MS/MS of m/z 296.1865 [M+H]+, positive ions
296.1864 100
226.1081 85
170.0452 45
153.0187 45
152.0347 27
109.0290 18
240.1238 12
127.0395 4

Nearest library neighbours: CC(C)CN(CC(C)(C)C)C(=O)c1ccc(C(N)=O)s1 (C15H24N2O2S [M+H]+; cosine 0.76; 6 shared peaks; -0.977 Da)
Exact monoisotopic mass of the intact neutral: 295.1784
Formulas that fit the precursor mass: C16H25NO4 (+2.9 ppm), C11H26ClN5O2 (+5.8 ppm), C11H23F2N5O2 (-9.3 ppm); 14 CHNOPSFCl formulas within 10 ppm
Molecular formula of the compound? C16H25NO4
Suggested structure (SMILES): C(C(C)C)N(CC(C)(C)C)C(=O)c1cc(C)c(C(=O)O)o1
Annotated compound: 5-[(2,2-dimethylpropyl)(2-methylpropyl)carbamoyl]-3-methylfuran-2-carboxylic acid
MS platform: Bruker timsTOF Pro 2
CE: stepped 20/40/60 eV
Collision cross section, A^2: 175.1
